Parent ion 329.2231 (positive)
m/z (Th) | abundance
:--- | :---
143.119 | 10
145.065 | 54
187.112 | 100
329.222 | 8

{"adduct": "[M+H]+", "neutral_mass": "328.2151", "formula": "C20H28N2O2", "smiles": "CCCCc1oc2ccccc2c1CN1CCC(NC(C)=O)CC1", "instrument": "Bruker timsTOF Pro 2", "collision_energy": "20 eV", "ccs": "184.2"}
